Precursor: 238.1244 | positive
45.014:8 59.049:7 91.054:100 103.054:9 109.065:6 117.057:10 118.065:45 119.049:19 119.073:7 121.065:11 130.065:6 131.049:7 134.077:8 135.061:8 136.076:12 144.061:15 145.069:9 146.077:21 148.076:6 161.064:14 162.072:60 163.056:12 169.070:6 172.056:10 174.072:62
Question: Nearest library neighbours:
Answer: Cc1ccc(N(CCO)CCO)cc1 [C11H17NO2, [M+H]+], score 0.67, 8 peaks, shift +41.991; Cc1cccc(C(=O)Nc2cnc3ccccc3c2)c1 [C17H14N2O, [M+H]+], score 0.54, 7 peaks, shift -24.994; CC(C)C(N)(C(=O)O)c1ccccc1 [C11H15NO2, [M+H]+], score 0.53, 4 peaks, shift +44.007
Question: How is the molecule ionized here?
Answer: [M+H]+
Question: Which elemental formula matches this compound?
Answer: C11H16BNO4
Question: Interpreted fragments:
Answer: 174.072 C9H9BNO2+; 162.072 C8H9BNO2+; 91.054 C7H7+
Question: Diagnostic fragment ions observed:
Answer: 91.054 = benzyl/tropylium
Question: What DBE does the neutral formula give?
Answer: 5
Question: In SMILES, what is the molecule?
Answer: NCC1OB(O)c2c(OCCCO)cccc21
Question: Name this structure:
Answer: Epetraborole
Question: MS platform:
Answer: Orbitrap ID-X
Question: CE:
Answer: 60% (normalized)
